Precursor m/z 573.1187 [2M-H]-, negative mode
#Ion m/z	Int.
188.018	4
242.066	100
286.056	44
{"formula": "C12H14FNO4S", "smiles": "Cc1cc(F)ccc1S(=O)(=O)N1CCC(C(=O)O)C1", "instrument": "Bruker timsTOF Pro 2", "collision_energy": "40 eV", "ccs": "217.8"}
